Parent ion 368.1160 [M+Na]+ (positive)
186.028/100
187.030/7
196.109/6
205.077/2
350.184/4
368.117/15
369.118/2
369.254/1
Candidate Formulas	C13H20FN5O3S (-0.9 ppm), C16H19N5O2S (+2.4 ppm), C10H22Cl2FN7O (+6.0 ppm), C13H15N9O3 (-8.7 ppm), C9H24N5O5PS (+9.3 ppm); 67 CHNOPSFCl formulas within 10 ppm
Formula	C16H19N5O2S
Precursor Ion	C16H19N5NaO2S+
Fragments	186.028 C7H5N3NaO2+
Smiles	NC(=O)c1cccc(NC(=O)N2CCN(Cc3ccsc3)CC2)n1
Instrument	Bruker timsTOF Pro 2
Collision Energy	20 eV
Ccs	267.8
